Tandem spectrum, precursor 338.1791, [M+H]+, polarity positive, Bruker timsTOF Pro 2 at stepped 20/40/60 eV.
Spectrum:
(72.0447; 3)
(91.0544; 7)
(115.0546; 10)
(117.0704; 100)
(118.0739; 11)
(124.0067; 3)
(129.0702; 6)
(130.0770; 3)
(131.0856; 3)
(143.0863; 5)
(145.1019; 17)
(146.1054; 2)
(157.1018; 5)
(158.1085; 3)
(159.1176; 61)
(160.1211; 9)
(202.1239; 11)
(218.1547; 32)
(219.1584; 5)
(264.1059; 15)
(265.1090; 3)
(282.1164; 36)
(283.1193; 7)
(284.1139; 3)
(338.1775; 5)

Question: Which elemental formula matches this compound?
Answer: C18H27NO3S
Question: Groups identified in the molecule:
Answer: amide; benzene ring
Question: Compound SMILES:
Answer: CC1(CNC(=O)CS(=O)(=O)C(C)(C)C)CCCc2ccccc21
